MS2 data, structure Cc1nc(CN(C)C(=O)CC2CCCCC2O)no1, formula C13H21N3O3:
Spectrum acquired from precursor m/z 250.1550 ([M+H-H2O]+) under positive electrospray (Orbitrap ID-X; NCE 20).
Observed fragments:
- large (above 30% of base peak): 128.0815 [C5H10N3O+] 250.1551 [C13H20N3O2+]
- medium (5-30%): 95.0852 [C7H11+] 44.0493 [C2H6N+] 123.0801 [C8H11O+]
- small (below 5%): 86.0710 [C3H8N3+] 81.0694 [C6H9+]
